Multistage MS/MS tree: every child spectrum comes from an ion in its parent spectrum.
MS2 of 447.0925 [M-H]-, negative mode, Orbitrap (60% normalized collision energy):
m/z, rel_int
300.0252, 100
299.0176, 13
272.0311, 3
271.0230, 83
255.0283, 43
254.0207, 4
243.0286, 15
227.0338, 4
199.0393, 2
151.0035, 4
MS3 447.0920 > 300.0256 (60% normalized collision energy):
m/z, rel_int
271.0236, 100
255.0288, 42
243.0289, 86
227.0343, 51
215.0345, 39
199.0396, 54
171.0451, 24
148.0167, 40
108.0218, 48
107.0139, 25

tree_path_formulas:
C21H19O11- -(C6H11O4)-> C15H8O7-
Question: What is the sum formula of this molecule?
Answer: C21H20O11
Question: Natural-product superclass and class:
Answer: Shikimates and Phenylpropanoids; Flavonoids
Question: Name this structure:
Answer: Quercetin 3-methyl ether 3'-xyloside
Question: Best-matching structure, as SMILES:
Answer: COc1c(-c2ccc(O)c(OC3OCC(O)C(O)C3O)c2)oc2cc(O)cc(O)c2c1=O
Question: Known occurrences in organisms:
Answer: Nymphaea alba, Dacrycarpus dacrydioides
